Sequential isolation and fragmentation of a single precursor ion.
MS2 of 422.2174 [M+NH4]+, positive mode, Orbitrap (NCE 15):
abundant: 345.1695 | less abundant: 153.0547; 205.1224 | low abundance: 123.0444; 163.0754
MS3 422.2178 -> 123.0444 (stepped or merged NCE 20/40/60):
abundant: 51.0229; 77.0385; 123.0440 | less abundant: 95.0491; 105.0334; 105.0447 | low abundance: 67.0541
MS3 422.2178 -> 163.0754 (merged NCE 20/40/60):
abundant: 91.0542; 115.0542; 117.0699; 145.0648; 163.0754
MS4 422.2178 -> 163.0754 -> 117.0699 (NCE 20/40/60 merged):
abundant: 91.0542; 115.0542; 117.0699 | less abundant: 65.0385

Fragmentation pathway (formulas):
C22H32NO7+ -(C15H25NO5)-> C7H7O2+
C22H32NO7+ -(C12H21NO5)-> C10H11O2+ -(CH2O2)-> C9H9+
{"formula": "C22H28O7", "smiles": "COc1cc(CCC(CCCCc2ccc(O)c(O)c2)OC(C)=O)cc(O)c1O", "name": "[1-(3,4-dihydroxy-5-methoxyphenyl)-7-(3,4-dihydroxyphenyl)heptan-3-yl] acetate"}
